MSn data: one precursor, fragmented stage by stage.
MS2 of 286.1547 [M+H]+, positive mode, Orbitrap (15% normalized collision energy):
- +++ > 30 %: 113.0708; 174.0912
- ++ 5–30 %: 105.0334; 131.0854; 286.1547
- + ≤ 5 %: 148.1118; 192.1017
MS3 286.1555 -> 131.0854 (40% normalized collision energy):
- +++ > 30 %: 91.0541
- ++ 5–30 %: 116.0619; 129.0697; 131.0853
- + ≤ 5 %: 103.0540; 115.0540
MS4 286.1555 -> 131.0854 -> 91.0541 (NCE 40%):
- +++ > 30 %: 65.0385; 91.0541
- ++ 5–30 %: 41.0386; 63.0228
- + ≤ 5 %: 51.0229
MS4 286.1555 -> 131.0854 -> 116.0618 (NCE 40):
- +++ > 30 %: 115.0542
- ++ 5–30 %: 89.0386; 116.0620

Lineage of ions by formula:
C16H20N3O2+ -(C6H9N3O2)-> C10H11+ -(C3H4)-> C7H7+
C16H20N3O2+ -(C6H9N3O2)-> C10H11+ -(CH3)-> C9H8+
Q: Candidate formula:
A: C16H19N3O2
Q: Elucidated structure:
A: Cc1cc(CNC(=O)N2CCCC2c2ccccc2)no1
Q: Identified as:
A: N-[(5-methyl-1,2-oxazol-3-yl)methyl]-2-phenylpyrrolidine-1-carboxamide
